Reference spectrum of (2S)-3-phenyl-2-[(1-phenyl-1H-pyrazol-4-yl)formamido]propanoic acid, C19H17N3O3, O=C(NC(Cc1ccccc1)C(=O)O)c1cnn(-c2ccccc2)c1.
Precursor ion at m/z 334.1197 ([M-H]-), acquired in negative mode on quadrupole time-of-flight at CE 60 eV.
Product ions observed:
above 30% of base peak: 116.050 [C8H6N-],92.050. 5-30%: 171.055 [C10H7N2O-],143.061 [C9H7N2-],117.045. below 5%: 246.090 [C12H12N3O3-],169.040 [C10H5N2O-],144.046 [C9H6NO-],141.046 [C9H5N2-],115.056 [C9H7-],91.055 [C7H7-].
CCS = 187.7
